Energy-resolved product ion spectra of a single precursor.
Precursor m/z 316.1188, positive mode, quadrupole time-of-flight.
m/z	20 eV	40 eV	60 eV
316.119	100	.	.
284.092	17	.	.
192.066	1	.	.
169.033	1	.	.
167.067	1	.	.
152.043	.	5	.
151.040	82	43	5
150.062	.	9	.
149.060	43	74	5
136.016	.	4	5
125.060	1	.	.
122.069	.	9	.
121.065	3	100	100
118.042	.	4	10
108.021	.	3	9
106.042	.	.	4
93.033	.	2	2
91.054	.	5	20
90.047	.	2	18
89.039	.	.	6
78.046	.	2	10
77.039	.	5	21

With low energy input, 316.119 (C17H18NO5+) is the prominent product ion; with high energy input, 121.065 (C8H9O+) is.
1. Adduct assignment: [M+H]+
2. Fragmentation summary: 284.092 C16H14NO4+, 151.040 C8H7O3+, 149.060 C9H9O2+, 121.065 C8H9O+, 118.042 C8H6O+, 91.054 C7H7+, 90.047 C7H6+, 78.046 C6H6+
3. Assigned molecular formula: C17H17NO5
4. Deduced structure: COC(=O)c1ccc(CNC(=O)c2cccc(OC)c2O)cc1
5. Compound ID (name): methyl 4-{[(2-hydroxy-3-methoxyphenyl)formamido]methyl}benzoate
